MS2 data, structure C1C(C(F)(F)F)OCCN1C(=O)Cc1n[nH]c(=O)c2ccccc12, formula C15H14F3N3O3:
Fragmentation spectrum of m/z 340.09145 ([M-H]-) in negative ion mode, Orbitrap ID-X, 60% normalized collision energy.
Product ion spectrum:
s, 30-100% | 101.03935, 185.03567 [C10H5N2O2-]
m, 5-30% | 66.03449 [C4H4N-], 68.99532 [CF3-], 84.04508 [C4H6NO-], 117.04570 [C7H5N2-], 159.05609 [C9H7N2O-], 175.05130
